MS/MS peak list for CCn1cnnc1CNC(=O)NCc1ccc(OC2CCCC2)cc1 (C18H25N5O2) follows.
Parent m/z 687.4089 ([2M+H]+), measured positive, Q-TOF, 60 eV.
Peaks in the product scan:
strong (>30%): 107.050 [C7H7O+] 127.098 [C5H11N4+]
medium (5-30%): 98.072 [C4H8N3+] 110.072 [C5H8N3+] 153.078 [C6H9N4O+] 175.113 [C12H15O+]
